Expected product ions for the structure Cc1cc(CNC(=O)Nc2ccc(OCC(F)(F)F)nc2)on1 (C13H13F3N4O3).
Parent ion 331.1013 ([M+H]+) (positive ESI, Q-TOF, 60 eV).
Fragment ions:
219.0383|8  199.0318|18  136.0270|66  119.0244|100  110.0479|25
108.0324|86  107.0248|8  96.0454|6  91.0298|38  82.0532|21
80.0375|30  76.0188|13
Ion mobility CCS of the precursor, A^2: 176.5
